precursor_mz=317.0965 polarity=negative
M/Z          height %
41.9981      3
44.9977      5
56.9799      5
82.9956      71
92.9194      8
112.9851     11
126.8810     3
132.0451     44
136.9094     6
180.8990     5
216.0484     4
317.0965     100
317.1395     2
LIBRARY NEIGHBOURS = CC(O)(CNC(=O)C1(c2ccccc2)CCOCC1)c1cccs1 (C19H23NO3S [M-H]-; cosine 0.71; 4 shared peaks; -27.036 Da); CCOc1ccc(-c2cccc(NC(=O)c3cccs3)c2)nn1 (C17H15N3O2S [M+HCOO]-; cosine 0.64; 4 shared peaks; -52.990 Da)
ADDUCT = [M-H]-
NEUTRAL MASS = 318.1038
CANDIDATE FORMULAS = C16H18N2O3S (-0.1 ppm), C14H12F2N6O (-0.9 ppm), C12H21ClF2O5 (-2.5 ppm), C11H13F3N6O2 (-4.5 ppm); 33 CHNOPSFCl formulas within 5 ppm
FORMULA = C16H18N2O3S
FRAGMENTS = 216.0484 C12H10NOS-; 132.0451 C8H6NO-; 82.9956 C4H3S-
DIAGNOSTIC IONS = 41.9981 = cyanate
SMILES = COCCNC(=O)Cc1ccc(NC(=O)c2ccsc2)cc1
INSTRUMENT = Orbitrap ID-X
COLLISION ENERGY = NCE 20/45/60 merged
